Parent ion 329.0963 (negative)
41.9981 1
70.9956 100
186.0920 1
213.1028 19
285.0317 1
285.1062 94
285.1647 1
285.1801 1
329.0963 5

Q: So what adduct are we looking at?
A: [M-H]-
Q: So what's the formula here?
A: C17H18N2O3S
Q: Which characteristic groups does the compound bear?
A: carboxylic acid; amide; benzene ring; thiazole
Q: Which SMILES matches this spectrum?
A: Cc1nc(CNC(=O)C2CCCc3ccccc32)sc1C(=O)O
Q: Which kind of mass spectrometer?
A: Orbitrap ID-X
Q: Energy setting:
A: merged NCE 15/20/60
